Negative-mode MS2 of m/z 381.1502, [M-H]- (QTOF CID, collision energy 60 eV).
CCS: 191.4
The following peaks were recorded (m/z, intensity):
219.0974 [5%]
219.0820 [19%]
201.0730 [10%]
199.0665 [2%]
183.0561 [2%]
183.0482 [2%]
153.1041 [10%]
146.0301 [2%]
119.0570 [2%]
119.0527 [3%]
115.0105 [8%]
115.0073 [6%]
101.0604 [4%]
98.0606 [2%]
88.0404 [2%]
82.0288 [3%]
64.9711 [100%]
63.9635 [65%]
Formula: C18H26N2O5S
Smiles: CC(C)c1ccc(C(=O)O)cc1S(=O)(=O)NCC1(N2CCOCC2)CC1
